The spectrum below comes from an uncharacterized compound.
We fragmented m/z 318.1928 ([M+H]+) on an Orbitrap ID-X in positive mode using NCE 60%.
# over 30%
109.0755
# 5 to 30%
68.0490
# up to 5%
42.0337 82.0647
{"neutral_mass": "317.1852", "precursor_ion": "C16H24N5O2+", "fragments": "109.0755 C6H9N2+, 68.0490 C4H6N+", "formula": "C16H23N5O2", "rdbe": "8", "groups": "methoxy, tertiary amine, piperidine, pyrazole, pyrimidine", "smiles": "COc1cnc(OC2CCN(Cc3cn(C)nc3C)CC2)nc1"}
